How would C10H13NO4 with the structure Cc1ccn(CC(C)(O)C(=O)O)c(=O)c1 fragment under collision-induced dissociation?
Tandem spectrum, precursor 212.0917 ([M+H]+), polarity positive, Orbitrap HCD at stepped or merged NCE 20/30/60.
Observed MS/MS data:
57.0333 ... 3
94.0649 ... 5
95.0727 ... 3
110.0599 ... 61
123.0678 ... 3
166.0863 ... 100
194.0813 ... 5
212.0920 ... 28
